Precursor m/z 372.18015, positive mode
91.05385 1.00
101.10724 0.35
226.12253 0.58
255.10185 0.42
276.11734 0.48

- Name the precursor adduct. [M+H]+
- Formula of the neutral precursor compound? C21H25NO5
- The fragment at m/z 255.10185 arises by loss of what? C5H11NO2
- Which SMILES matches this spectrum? CC(C)(C)Oc1ccc(CC(NC(=O)OCc2ccccc2)C(=O)O)cc1
- Title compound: Z-TYR(TBU)-OH
- Instrument: Orbitrap ID-X
- Which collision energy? 30% (normalized)
